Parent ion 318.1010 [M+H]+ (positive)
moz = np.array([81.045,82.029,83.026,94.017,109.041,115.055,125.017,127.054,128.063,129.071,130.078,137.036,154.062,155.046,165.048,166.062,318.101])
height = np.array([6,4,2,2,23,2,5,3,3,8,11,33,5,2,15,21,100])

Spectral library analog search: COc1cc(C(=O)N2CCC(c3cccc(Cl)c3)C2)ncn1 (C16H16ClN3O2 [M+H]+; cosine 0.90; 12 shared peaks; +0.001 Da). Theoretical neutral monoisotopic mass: 317.0931. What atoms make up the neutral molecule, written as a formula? C16H16ClN3O2. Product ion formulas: 166.062 C7H8N3O2+, 165.048 C10H10Cl+, 130.078 C10H10+, 129.071 C10H9+, 109.041 C5H5N2O+. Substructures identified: amide, methoxy, benzene ring, pyrrolidine, aryl chloride. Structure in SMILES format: c1cc(C2CCN(C(=O)c3ccc(OC)nn3)C2)ccc1Cl. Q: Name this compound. 3-[3-(4-chlorophenyl)pyrrolidine-1-carbonyl]-6-methoxypyridazine. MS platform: Bruker timsTOF Pro 2. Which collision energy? 20/40/60 eV combined. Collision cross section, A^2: 176.1.
